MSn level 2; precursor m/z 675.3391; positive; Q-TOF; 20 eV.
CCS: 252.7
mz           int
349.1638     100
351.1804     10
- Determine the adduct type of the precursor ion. [2M+Na]+
- Give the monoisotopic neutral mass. 326.1743
- State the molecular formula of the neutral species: C18H22N4O2
- Ring/double-bond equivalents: 10
